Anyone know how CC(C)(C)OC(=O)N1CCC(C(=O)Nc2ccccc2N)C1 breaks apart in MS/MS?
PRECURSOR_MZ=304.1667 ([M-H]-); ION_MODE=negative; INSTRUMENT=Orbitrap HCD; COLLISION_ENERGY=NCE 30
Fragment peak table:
0-5%: 133.040 230.092
5-30%: 107.061 186.103 187.087
30-100%: 41.998 204.113 304.166
